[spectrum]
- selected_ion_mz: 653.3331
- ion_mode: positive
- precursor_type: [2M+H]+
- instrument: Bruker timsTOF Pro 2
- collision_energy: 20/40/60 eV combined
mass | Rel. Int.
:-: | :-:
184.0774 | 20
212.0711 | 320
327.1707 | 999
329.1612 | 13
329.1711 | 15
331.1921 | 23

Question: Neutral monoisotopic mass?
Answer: 326.1630
Question: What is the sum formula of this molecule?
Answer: C19H22N2O3
Question: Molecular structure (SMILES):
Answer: CCOC1CCN(C(=O)c2ccc(Oc3ccc(C)cn3)cc2)C1
